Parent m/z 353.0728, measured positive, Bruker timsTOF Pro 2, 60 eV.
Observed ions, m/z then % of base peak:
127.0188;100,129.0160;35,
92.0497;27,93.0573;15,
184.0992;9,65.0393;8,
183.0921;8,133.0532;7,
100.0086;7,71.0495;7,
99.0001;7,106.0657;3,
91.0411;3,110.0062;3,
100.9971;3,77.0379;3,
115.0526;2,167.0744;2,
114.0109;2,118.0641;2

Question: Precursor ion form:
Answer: [M+H]+
Question: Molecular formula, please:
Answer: C16H17ClN2O3S
Question: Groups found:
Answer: amide, aniline nitrogen, sulfonamide, benzene ring, aryl chloride
Question: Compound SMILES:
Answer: CCCC(=O)Nc1cccc(S(=O)(=O)Nc2cccc(Cl)c2)c1
